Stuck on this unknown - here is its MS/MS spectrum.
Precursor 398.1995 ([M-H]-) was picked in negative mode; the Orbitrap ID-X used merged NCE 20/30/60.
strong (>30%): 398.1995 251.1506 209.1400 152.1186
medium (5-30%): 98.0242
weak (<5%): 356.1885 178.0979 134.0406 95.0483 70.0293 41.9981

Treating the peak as [M-H]- leaves a neutral of 398.1995 + 1.0073 = 399.2068 Da.
Elemental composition C21H26FN5O2 (-0.7 ppm, RDBE 11), picked from 31 formulas within 5 ppm.
MS2 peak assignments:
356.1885 C19H23FN5O-, loss of ketene (C2H2O)
251.1506 C12H19N4O2-, loss of C9H6FN
209.1400 C10H17N4O-, loss of C11H8FNO
152.1186 C8H14N3-, loss of C13H11FN2O2
98.0242 C4H4NO2-, loss of C17H21FN4
For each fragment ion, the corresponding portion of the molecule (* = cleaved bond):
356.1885 *NC(Cc1c[nH]c2cc(F)ccc12)C(=O)Nc1cc(CC(C)(C)C)[nH]n1
251.1506 *C(NC(C)=O)C(=O)Nc1cc(CC(C)(C)C)[nH]n1
209.1400 *NC(*)C(=O)Nc1cc(CC(C)(C)C)[nH]n1
152.1186 *Nc1cc(CC(C)(C)C)[nH]n1
Structure: CC(=O)NC(Cc1c[nH]c2cc(F)ccc12)C(=O)Nc1cc(CC(C)(C)C)[nH]n1 (C21H26FN5O2).
